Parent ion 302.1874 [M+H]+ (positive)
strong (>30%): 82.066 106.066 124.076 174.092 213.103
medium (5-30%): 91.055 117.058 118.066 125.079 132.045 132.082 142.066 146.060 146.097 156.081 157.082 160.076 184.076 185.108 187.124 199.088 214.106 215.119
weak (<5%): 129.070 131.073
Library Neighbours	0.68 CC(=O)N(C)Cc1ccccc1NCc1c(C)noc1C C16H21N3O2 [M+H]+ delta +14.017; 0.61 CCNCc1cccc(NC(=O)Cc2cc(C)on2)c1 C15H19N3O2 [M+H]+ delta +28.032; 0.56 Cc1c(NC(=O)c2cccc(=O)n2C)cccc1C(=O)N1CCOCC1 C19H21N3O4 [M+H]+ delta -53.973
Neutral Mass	301.1790
Candidate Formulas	C12H26F3N3S (+0.6 ppm), C15H28NO3P (-1.8 ppm), C8H25FN7O2P (+3.3 ppm), C17H23N3O2 (+3.6 ppm); 17 CHNOPSFCl formulas within 10 ppm
Formula	C17H23N3O2
Smiles	CCNCc1ccccc1NC(=O)C(C)c1c(C)noc1C
Instrument	Bruker timsTOF Pro 2
Collision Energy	40 eV
